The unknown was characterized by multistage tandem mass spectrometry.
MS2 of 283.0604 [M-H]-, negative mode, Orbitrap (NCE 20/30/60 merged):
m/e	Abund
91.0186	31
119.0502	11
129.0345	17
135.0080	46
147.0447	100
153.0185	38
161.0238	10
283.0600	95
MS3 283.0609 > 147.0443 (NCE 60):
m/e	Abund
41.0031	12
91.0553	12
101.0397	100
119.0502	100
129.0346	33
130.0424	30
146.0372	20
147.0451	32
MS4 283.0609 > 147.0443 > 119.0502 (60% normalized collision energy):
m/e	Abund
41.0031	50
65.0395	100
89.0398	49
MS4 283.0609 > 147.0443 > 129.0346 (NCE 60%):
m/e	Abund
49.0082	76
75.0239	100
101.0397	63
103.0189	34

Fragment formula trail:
C16H11O5- -(C7H4O3)-> C9H7O2- -(CO)-> C8H7O-
C16H11O5- -(C7H4O3)-> C9H7O2- -(H2O)-> C9H5O-
FORMULA: C16H12O5
NP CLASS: Shikimates and Phenylpropanoids / Flavonoids / Aurones
NAME: Sappanone a
SMILES: O=C1C(=Cc2ccc(O)c(O)c2)COc2cc(O)ccc21
REPORTED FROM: Biancaea sappan, Biancaea decapetala
